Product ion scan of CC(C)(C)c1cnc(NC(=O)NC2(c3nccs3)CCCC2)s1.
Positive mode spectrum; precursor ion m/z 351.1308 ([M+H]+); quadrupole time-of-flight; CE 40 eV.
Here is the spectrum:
126.9969 3
152.0536 57
157.0804 4
168.0360 6
183.0596 100
Ion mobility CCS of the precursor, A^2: 184.5
